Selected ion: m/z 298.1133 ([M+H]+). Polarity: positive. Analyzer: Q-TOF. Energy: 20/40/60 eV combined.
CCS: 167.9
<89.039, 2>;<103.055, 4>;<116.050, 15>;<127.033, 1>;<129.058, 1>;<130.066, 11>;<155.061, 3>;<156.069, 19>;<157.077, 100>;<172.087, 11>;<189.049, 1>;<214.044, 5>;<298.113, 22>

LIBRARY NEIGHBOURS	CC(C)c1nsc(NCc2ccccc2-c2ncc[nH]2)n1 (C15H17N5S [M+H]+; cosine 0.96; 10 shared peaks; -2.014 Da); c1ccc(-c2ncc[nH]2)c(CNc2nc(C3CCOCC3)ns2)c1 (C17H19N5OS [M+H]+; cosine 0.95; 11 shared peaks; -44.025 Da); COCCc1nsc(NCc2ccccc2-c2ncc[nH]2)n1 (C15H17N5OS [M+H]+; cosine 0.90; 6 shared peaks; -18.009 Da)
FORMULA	C15H15N5S
GROUPS	benzene ring, imidazole
SMILES	c1ccc(-c2ncc[nH]2)c(CNc2nc(C3CC3)ns2)c1
